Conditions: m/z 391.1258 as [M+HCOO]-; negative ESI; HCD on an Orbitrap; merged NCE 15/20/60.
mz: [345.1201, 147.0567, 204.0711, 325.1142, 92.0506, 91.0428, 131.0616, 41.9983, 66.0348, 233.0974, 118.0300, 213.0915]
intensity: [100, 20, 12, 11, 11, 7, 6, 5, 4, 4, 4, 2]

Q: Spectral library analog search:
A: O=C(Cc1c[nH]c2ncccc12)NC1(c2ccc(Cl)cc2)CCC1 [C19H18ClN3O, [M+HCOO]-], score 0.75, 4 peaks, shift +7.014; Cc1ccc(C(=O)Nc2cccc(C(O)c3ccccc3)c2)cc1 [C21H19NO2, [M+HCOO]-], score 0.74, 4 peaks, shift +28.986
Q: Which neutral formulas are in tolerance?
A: C14H20F2N4O2S (+0.3 ppm), C15H26Cl2F2O2 (-0.6 ppm), C18H25Cl2FO (+2.7 ppm), C10H27N4O3PS2 (+4.0 ppm), C13H24F2O6S (+4.1 ppm); 36 CHNOPSFCl formulas within 5 ppm
Q: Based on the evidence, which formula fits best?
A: C14H20F2N4O2S
Q: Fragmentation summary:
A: 345.1201 C14H19F2N4O2S-, 325.1142 C14H18FN4O2S-, 147.0567 C8H7N2O-
Q: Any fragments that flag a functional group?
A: 41.9983 = cyanate
Q: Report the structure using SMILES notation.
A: CN=S(=O)(c1ccc(NC(=O)N2CCC(F)(F)C2)cc1)N(C)C
